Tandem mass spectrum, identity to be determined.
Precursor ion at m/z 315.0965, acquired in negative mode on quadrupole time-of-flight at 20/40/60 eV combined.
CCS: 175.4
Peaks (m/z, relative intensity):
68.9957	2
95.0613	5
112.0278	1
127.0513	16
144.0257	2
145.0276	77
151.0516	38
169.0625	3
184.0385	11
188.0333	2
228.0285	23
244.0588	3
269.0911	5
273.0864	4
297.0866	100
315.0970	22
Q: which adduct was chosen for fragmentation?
[M-H]-
Which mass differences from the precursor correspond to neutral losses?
H2O (water) to 297.0866
Molecular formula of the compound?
C14H15F3N2O3
Structure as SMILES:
CC1(O)CN(C(=O)CNC(=O)c2ccccc2C(F)(F)F)C1
